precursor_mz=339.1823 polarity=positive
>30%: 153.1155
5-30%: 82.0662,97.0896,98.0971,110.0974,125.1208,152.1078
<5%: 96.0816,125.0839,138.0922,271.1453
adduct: [M+H]+
formula: C19H22N4O2
fragments: 152.1078 C9H14NO+; 138.0922 C8H12NO+; 125.1208 C8H15N+; 110.0974 C7H12N+; 98.0971 C6H12N+; 97.0896 C6H11N+; 96.0816 C6H10N+; 82.0662 C5H8N+
groups: amide, nitrile, benzene ring, piperidine, pyrazole
smiles: CC(Oc1ccc(C#N)cc1)C(=O)N1CCCCC1Cn1cccn1
instrument: Bruker timsTOF Pro 2
collision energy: 40 eV
ccs: 181.6
